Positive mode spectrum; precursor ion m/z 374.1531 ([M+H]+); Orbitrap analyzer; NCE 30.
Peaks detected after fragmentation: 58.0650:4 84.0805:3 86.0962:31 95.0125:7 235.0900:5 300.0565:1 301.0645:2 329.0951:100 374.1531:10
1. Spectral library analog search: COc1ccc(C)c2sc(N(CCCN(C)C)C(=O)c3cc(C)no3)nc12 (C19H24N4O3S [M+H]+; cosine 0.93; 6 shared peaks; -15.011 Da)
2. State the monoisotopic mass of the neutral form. 373.1460
3. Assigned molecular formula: C19H23N3O3S
4. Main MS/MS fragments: 329.0951 C17H17N2O3S+; 235.0900 C12H15N2OS+; 95.0125 C5H3O2+; 86.0962 C5H12N+; 84.0805 C5H10N+; 58.0650 C3H8N+
5. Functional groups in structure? amide; tertiary amine; benzene ring; furan; thiazole
6. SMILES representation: CCOc1cccc2sc(N(CCCN(C)C)C(=O)c3ccco3)nc12
